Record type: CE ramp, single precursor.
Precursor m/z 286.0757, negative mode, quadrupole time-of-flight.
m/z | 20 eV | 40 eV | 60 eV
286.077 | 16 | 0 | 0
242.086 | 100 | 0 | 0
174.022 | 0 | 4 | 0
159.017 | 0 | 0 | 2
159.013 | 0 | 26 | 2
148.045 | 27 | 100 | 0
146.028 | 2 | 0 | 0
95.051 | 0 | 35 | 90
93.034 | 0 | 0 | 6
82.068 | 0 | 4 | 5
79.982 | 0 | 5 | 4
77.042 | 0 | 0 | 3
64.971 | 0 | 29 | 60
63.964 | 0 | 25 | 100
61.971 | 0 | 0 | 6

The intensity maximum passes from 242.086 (C11H16NO3S-) at low energy to 63.964 (O2S-) at high energy.
Q: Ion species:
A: [M-H]-
Q: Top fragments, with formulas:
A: 242.086 C11H16NO3S-, 159.013 C6H7O3S-, 148.045 C5H10NO2S-, 95.051 C6H7O-, 64.971 HO2S-, 63.964 O2S-
Q: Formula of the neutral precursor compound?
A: C12H17NO5S
Q: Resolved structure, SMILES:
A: Cc1cc(S(=O)(=O)N2CC(C)C(C(=O)O)C2)c(C)o1
Q: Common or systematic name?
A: rac-(3R,4R)-1-[(2,5-dimethylfuran-3-yl)sulfonyl]-4-methylpyrrolidine-3-carboxylic acid
